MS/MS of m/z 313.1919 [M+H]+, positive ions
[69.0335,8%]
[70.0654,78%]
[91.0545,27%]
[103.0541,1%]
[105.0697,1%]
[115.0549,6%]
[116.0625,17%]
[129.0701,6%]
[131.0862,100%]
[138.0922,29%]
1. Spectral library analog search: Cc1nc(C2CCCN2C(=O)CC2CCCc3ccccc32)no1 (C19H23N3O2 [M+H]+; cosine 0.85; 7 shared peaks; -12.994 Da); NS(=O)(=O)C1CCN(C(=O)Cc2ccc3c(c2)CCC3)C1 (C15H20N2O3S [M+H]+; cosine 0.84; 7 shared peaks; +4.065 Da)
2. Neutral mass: 312.1838
3. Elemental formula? C19H24N2O2
4. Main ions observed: 138.0922 C8H12NO+, 131.0862 C10H11+, 116.0625 C9H8+, 91.0545 C7H7+, 70.0654 C4H8N+
5. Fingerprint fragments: 91.0545 = benzyl/tropylium; 70.0654 = pyrrolinium (proline/pyrrolidine immonium)
6. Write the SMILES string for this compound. O=C(NCc1ccc(C2CC2)cc1)C1CCCN1C(=O)C1CC1
7. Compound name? (2S)-1-cyclopropanecarbonyl-N-[(4-cyclopropylphenyl)methyl]pyrrolidine-2-carboxamide
8. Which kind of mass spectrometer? Bruker timsTOF Pro 2
9. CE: 40 eV
10. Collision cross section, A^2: 184.0
